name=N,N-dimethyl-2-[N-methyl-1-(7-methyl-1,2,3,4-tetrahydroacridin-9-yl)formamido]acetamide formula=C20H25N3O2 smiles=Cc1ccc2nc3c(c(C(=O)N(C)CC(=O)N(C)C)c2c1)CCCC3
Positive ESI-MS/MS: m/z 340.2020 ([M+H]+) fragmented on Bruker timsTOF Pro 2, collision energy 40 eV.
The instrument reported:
<Mz>181.090 196.113 198.128 224.108 239.155 240.163 340.203</Mz>
<ab>10 100 11 71 11 12 27</ab>
<annotation>"C13H11N+" "C14H14N+" "C14H16N+" "C15H14NO+" "C16H19N2+" "C16H20N2+" "C20H26N3O2+"</annotation>
Collision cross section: 183.1
